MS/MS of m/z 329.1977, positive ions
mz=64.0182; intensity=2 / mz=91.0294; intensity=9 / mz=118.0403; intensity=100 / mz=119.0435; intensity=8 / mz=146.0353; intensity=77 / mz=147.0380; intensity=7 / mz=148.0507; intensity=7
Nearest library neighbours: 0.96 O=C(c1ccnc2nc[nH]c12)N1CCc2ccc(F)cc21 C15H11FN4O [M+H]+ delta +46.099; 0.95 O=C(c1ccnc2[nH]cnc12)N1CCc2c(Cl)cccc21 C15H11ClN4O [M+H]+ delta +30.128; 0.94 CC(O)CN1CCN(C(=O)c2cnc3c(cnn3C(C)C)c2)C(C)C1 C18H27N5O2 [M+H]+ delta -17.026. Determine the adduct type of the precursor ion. [M+H]+. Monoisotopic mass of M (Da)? 328.1899. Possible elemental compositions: C18H24N4O2 (+1.5 ppm), C15H30F2O3S (+6.3 ppm), C11H29FN6S2 (+7.6 ppm); 30 CHNOPSFCl formulas within 10 ppm. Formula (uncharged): C18H24N4O2. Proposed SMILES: COC1CC(N(C)C(=O)c2cnc3c(cnn3C3CCCC3)c2)C1. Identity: 1-cyclopentyl-N-methyl-N-[(1s,3s)-3-methoxycyclobutyl]-1H-pyrazolo[3,4-b]pyridine-5-carboxamide. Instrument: Bruker timsTOF Pro 2. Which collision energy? 60 eV. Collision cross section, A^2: 187.1.
